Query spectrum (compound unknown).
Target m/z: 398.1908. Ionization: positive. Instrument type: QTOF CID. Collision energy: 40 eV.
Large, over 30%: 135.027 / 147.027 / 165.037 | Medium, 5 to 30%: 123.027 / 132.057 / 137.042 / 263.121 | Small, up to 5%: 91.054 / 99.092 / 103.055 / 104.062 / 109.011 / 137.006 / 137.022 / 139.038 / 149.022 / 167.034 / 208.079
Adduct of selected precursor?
[M+H]+
Monoisotopic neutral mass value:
397.1824
Which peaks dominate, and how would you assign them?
165.037 C9H9OS+; 147.027 C9H7S+; 137.042 C8H9S+; 135.027 C8H7S+; 123.027 C7H7S+
Substructure-indicative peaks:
91.054 = benzyl/tropylium
Composition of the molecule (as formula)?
C22H27N3O2S
What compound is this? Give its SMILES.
CCSc1ccccc1C(=O)N1CCN(CC(=O)NCc2ccccc2)CC1
